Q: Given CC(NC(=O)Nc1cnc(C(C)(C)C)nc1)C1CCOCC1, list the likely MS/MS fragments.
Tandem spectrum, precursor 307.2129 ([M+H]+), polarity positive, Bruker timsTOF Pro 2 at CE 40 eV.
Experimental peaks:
strong | 178.0978 152.1184
medium | 163.0742 137.0948
weak | 122.0351 162.0661 137.0711 96.0557
CCS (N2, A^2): 186.4
